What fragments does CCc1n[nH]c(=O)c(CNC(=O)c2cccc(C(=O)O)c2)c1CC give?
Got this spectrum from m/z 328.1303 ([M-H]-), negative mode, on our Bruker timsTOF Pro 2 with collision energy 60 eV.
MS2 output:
|| n || mass || Rel. Int. || annotation ||
|| 1 || 95.050 || 4 || C6H7O- ||
|| 2 || 118.067 || 3 || C8H8N- ||
|| 3 || 120.045 || 100 || C7H6NO- ||
|| 4 || 121.043 || 2 || C6H5N2O- ||
|| 5 || 123.057 || 11 || C6H7N2O- ||
|| 6 || 144.045 || 3 || C9H6NO- ||
|| 7 || 148.052 || 5 || C7H6N3O- ||
|| 8 || 150.069 || 3 || C7H8N3O- ||
|| 9 || 151.088 || 5 || C8H11N2O- ||
Ion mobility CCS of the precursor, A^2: 181.0
